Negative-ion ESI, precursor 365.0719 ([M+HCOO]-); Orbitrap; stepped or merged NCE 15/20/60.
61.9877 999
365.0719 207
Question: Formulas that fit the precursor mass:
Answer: C11H17ClF4N2S (0.0 ppm), C9H14ClFN8S (+0.7 ppm), C14H19ClFO3P (-2.3 ppm), C9H16N6O3S2 (+3.6 ppm), C16H17ClN2OS (-4.1 ppm); 36 CHNOPSFCl formulas within 5 ppm
Question: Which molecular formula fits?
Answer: C16H17ClN2OS
Question: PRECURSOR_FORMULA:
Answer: C17H18ClN2O3S-
